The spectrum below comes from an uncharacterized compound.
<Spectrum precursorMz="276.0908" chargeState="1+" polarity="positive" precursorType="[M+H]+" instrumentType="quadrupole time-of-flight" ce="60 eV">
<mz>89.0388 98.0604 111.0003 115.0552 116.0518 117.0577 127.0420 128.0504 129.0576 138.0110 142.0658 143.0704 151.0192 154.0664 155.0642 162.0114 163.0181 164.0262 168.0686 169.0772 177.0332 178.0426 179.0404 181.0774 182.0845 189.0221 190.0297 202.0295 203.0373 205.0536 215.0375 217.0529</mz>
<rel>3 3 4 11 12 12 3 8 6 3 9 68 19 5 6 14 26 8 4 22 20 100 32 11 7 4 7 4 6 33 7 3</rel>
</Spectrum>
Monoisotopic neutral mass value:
275.0825
What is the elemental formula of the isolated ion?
C14H15ClN3O+
Can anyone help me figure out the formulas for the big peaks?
215.0375 C12H8ClN2+, 205.0536 C11H10ClN2+, 164.0262 C9H7ClN+, 162.0114 C9H5ClN+, 128.0504 C9H6N+
Give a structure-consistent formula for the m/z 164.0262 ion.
C9H7ClN+
Interpret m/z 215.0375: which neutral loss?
C2H7NO
What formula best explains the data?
C14H14ClN3O
double_bond_equivalents:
9
Groups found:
lactam, aniline nitrogen, benzene ring, pyridine, aryl chloride
Deduced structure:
CN1CCC(Nc2ccnc3ccc(Cl)cc23)C1=O
Chemical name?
3-[(6-chloroquinolin-4-yl)amino]-1-methylpyrrolidin-2-one
